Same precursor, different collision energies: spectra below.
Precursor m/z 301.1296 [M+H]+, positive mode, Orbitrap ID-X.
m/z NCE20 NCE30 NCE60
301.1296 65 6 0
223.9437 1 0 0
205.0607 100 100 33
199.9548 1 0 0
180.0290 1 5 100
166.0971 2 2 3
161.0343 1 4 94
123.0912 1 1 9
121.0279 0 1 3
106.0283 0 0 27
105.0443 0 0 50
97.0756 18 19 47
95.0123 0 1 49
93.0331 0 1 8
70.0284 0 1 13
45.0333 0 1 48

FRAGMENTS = 205.0607 C10H9N2O3+; 161.0343 C8H5N2O2+; 106.0283 C6H4NO+; 105.0443 C6H5N2+; 97.0756 C5H9N2+; 70.0284 C3H4NO+
FORMULA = C15H16N4O3
SMILES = c1coc(-c2cc(C(=O)NCCn3nc(C)cc3C)no2)c1
